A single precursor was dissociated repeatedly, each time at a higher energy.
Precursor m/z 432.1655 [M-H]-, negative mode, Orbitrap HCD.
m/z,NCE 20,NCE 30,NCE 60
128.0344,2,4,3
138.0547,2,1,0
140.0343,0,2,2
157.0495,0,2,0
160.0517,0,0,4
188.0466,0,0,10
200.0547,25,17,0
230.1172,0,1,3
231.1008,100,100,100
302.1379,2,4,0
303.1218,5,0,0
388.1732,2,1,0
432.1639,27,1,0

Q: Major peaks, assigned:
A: 231.1008 C14H15O3-, 200.0547 C8H10NO5-, 188.0466 C11H8O3-
Q: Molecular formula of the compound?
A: C22H27NO8
Q: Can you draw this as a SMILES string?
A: CCCCc1cc(=O)oc2c(C)c(OC(C)C(=O)NC(CCC(=O)O)C(=O)O)ccc12
Q: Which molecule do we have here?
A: EiM07-16994
